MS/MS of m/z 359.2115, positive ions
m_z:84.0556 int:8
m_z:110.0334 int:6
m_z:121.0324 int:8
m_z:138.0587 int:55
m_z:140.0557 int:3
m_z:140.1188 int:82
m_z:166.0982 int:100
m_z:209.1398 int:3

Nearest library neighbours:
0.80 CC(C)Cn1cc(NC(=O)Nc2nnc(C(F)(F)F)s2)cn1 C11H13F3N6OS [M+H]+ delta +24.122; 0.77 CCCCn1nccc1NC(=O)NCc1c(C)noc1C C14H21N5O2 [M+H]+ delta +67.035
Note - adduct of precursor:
[M+H]+
Formulas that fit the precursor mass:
C16H30N4O3S (+1.0 ppm), C17H23FN8 (+3.5 ppm), C13H29ClF2N6O (-4.8 ppm), C16H27FN4O4 (+7.2 ppm); 39 CHNOPSFCl formulas within 10 ppm
Best-fit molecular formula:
C16H30N4O3S
What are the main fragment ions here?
166.0982 C8H12N3O+; 140.1188 C7H14N3+; 138.0587 C4H12NO2S+; 121.0324 C4H9O2S+
Structure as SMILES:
CCS(=O)(=O)CCNC(=O)Nc1cc(C(C)(C)C)nn1C(C)(C)C
Instrument:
Bruker timsTOF Pro 2
CE:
40 eV
CCS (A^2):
190.8
